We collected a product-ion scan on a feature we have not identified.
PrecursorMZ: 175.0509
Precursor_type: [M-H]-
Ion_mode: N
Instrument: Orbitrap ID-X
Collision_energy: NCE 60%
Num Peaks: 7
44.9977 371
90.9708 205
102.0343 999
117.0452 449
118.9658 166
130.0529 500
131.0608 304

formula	C9H8N2O2
smiles	Cn1cnc2cccc(C(=O)O)c21
